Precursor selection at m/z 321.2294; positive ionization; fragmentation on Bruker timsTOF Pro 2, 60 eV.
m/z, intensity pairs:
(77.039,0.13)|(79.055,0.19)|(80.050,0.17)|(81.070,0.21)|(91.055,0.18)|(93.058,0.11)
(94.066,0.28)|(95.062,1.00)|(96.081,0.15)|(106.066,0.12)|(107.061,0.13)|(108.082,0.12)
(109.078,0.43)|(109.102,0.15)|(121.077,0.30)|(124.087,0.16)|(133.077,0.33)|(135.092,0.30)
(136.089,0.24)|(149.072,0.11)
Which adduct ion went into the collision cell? [M+H]+. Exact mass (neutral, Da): 320.2212. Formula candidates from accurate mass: C14H29FN4O3 (-0.8 ppm), C15H33N2O3P (-2.4 ppm), C17H28N4O2 (+2.8 ppm), C10H25FN10O (+7.6 ppm), C12H26F2N8 (-8.5 ppm); 12 CHNOPSFCl formulas within 10 ppm. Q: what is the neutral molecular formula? C17H28N4O2. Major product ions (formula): 135.092 C8H11N2+, 133.077 C8H9N2+, 121.077 C7H9N2+, 109.078 C6H9N2+, 95.062 C5H7N2+. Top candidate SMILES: C1(C(N)=O)CN(CC2(O)CCC(C)CC2)CC1c1cnn(C)c1.
